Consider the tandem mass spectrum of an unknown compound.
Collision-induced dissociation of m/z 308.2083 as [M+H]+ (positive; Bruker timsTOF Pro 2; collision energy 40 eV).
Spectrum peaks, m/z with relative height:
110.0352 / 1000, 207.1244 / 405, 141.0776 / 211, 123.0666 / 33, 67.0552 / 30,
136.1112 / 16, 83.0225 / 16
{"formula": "C15H25N5O2", "name": "N-[(1R,2S)-2-(3-methoxypyrrolidin-1-yl)cyclopentyl]-N,2-dimethyl-2H-1,2,3-triazole-4-carboxamide", "smiles": "COC1CCN(C2CCCC2N(C)C(=O)c2cnn(C)n2)C1"}
